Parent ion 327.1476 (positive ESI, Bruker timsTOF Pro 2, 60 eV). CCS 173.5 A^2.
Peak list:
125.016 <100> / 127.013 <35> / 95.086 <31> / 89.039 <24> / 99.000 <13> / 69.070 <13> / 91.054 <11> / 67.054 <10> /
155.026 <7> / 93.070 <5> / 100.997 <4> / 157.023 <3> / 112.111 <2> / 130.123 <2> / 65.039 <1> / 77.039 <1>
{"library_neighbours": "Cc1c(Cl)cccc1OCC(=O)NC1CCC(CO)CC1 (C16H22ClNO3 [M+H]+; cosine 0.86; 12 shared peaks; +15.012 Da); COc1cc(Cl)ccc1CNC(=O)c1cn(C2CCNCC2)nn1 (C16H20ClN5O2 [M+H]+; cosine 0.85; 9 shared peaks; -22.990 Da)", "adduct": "[M+H]+", "neutral_mass": "326.1397", "formula": "C16H23ClN2O3", "name": "1-[(2-chloro-6-methoxyphenyl)methyl]-3-[(5,5-dimethyloxolan-2-yl)methyl]urea", "smiles": "COc1cccc(Cl)c1CNC(=O)NCC1CCC(C)(C)O1"}
